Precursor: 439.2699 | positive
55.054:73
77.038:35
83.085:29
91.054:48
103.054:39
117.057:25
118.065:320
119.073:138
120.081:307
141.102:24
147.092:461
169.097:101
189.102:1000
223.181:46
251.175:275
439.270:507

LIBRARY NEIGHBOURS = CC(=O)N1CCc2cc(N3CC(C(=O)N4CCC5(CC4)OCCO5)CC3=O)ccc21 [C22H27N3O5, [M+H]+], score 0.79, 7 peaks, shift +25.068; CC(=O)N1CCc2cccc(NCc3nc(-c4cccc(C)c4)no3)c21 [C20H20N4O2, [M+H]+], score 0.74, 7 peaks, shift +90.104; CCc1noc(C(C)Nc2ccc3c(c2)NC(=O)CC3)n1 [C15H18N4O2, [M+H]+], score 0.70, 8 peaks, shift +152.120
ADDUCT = [M+H]+
FORMULA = C25H34N4O3
PRECURSOR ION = C25H35N4O3+
DIAGNOSTIC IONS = 91.054 = benzyl/tropylium; 77.038 = phenyl
SMILES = CC(=O)N1CCc2cc(N3CC(C(=O)N4CCN(C5CCCCC5)CC4)CC3=O)ccc21
NAME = 1-(1-ACETYL-2,3-DIHYDRO-1H-INDOL-5-YL)-4-(4-CYCLOHEXYLPIPERAZINE-1-CARBONYL)PYRROLIDIN-2-ONE
INSTRUMENT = Orbitrap ID-X, MSn scans merged into one pseudo-MS2
COLLISION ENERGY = merged NCE 20/40/45/60
